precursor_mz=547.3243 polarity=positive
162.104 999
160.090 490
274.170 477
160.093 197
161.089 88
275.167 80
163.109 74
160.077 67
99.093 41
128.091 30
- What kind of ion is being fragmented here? [2M+H]+
- Calculate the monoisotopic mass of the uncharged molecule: 273.1590
- what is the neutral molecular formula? C14H19N5O
- Name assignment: 4-({1,3-dimethyl-1H-pyrazolo[3,4-b]pyridin-5-yl}methyl)-6-methylpiperazin-2-one
- What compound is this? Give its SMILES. Cc1nn(C)c2ncc(CN3CC(=O)NC(C)C3)cc12
- Which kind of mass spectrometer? Bruker timsTOF Pro 2
- Collision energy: 40 eV
- Collision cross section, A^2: 223.3
